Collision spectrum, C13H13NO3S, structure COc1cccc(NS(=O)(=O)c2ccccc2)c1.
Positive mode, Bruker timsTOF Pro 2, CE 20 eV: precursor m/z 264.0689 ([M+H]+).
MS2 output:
ions = {93.0570: (2, "C6H7N+"), 94.0652: (4, "C6H8N+"), 95.0490: (8, "C6H7O+"), 107.0376: (6, "C6H5NO+"), 122.0601: (40, "C7H8NO+"), 123.0683: (100, "C7H9NO+"), 138.0554: 8, 264.0690: (14, "C13H14NO3S+")}
